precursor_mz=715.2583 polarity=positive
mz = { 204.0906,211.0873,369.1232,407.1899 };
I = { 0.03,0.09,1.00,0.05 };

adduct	[2M+Na]+
neutral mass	346.1351
formula	C18H22N2O3S
groups	sulfonamide; benzene ring
smiles	Cc1ccc(-c2nc(CNS(=O)(=O)C3CC4CCCC43)co2)cc1
instrument	Bruker timsTOF Pro 2
collision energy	40 eV
ccs	248.8
